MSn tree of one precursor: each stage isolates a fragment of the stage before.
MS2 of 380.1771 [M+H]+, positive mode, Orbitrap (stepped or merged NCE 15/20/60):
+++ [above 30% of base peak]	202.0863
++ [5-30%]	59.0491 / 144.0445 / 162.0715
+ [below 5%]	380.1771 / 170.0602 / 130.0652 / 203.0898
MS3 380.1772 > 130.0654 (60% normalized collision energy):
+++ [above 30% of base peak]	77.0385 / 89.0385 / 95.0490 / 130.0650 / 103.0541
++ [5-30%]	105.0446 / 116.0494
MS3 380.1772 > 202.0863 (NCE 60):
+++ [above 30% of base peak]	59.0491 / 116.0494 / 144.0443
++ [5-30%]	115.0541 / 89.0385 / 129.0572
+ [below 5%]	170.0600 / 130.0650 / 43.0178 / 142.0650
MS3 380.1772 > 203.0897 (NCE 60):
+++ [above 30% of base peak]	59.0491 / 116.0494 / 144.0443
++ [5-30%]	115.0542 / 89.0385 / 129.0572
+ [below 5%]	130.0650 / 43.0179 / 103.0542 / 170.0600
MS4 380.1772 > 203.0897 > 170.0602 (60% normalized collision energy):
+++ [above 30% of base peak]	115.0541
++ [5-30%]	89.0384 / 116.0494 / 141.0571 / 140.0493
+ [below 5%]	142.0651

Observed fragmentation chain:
C22H23FN3O2+ -(C13H15FN2O2)-> C9H8N+
C22H23FN3O2+ -(C10H11FN2)-> C12H12NO2+
FORMULA	C22H22FN3O2
CLASS	Organoheterocyclic compounds > Indoles and derivatives > Indolecarboxylic acids and derivatives
SMILES	COCCn1cc(C(=O)NCCc2c[nH]c3ccc(F)cc23)c2ccccc21
